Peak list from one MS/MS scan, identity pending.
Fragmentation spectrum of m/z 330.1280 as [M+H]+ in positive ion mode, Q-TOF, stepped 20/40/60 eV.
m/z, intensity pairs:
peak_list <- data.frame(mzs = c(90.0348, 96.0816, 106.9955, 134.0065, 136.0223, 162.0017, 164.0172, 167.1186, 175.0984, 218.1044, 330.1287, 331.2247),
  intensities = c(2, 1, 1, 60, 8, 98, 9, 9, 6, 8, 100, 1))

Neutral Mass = 329.1198
Precursor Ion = C17H20N3O2S+
Formula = C17H19N3O2S
Rdbe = 10
Groups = amide, lactam, pyridine, piperidine, thiophene
Smiles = CN1CCC2(CCN(C(=O)c3cnc4ccsc4c3)CC2)C1=O
